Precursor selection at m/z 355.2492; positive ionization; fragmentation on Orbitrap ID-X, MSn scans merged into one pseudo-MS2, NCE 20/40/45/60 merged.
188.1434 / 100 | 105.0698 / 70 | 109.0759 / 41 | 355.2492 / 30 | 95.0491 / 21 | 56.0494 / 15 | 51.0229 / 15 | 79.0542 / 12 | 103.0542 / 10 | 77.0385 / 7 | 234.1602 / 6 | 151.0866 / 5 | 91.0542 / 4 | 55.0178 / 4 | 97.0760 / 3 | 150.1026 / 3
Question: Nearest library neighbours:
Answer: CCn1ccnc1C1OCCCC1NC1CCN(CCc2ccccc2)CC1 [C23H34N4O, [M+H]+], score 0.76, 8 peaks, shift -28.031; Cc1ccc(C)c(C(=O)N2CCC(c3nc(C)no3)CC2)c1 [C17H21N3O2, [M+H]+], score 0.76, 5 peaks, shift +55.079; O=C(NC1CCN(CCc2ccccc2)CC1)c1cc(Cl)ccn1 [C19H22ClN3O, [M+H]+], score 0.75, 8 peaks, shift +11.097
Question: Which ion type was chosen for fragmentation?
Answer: [M+H]+
Question: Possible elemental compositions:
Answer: C21H30N4O (-0.1 ppm), C17H35FO6 (+0.4 ppm), C18H36F2O2S (+4.3 ppm), C19H35N2O2P (-4.8 ppm); 12 CHNOPSFCl formulas within 5 ppm
Question: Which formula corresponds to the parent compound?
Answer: C21H30N4O
Question: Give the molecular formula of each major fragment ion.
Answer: 188.1434 C13H18N+, 109.0759 C6H9N2+, 105.0698 C8H9+
Question: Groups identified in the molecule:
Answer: amide; tertiary amine; benzene ring; piperidine; pyrazole
Question: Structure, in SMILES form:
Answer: Cc1c(CCC(=O)NC2CCN(CCc3ccccc3)CC2)cnn1C
